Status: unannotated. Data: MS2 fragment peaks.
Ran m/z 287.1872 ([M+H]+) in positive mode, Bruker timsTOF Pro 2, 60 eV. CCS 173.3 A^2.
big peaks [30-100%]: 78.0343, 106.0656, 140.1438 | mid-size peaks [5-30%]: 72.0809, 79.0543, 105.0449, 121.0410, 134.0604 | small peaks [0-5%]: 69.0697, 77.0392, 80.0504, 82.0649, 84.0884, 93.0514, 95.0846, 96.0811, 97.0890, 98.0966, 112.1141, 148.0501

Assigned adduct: [M+H]+. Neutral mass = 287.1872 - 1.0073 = 286.1799 Da.
My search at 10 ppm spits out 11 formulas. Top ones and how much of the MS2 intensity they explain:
C16H22N4O +2.0 ppm, 95%
C13H23FN4O2 -2.0 ppm, 90%
C9H19FN10 +7.4 ppm, 92%
Most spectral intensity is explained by C16H22N4O; it sits at +2.0 ppm with RDBE 8.
Annotated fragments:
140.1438 C9H18N+, loss of C7H5N3O
121.0410 C6H5N2O+, loss of C10H18N2
79.0543 C6H7+, loss of C10H16N4O
78.0343 C5H4N+, loss of C11H19N3O
72.0809 C4H10N+, loss of C12H13N3O
Substructure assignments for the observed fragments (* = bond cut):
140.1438 *C(C)N1CCCC(CC)C1
78.0343 *c1ccncc1
Best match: CCC1CCCN(C(C)c2nc(-c3ccncc3)no2)C1 [C16H22N4O]
